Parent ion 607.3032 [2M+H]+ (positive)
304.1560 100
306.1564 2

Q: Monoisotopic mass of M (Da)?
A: 303.1471
Q: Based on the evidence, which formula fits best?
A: C17H21NO4
Q: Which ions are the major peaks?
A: 304.1560 C17H22NO4+
Q: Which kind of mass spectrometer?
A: Bruker timsTOF Pro 2
Q: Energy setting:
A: 20 eV
Q: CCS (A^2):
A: 263.4
